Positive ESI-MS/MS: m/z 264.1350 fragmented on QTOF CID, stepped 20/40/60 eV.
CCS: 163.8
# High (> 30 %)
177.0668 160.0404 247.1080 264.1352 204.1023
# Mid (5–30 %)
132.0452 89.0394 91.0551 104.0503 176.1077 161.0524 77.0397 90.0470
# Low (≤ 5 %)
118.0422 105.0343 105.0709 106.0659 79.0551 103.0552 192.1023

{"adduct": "[M+H]+", "neutral_mass": "263.1270", "precursor_ion": "C13H18N3O3+", "fragments": "247.1080 C13H15N2O3+, 204.1023 C12H14NO2+, 177.0668 C9H9N2O2+, 160.0404 C9H6NO2+, 132.0452 C8H6NO+", "neutral_losses": "H3N (ammonia) to 247.1080; C4H9NO (morpholine) to 177.0668", "diagnostic_ions": "105.0343 = benzoyl; 91.0551 = benzyl/tropylium; 77.0397 = phenyl", "formula": "C13H17N3O3", "rdbe": "7", "groups": "amide; urea; benzene ring; morpholine", "smiles": "c1cc(CNC(N)=O)ccc1C(=O)N1CCOCC1"}
